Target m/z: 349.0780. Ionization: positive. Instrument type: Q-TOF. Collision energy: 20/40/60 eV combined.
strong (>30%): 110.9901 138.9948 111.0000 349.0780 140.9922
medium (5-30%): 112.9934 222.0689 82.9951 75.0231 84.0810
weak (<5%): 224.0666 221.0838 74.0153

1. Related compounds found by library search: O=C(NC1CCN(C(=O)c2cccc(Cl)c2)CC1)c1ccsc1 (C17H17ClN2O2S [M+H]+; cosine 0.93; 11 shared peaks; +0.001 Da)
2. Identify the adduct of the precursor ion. [M+H]+
3. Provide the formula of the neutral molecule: C17H17ClN2O2S
4. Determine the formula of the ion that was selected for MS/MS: C17H18ClN2O2S+
5. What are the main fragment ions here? 138.9948 C7H4ClO+; 111.0000 C6H4Cl+; 110.9901 C5H3OS+
6. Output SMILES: O=C(NC1CCN(C(=O)c2ccccc2Cl)CC1)c1ccsc1
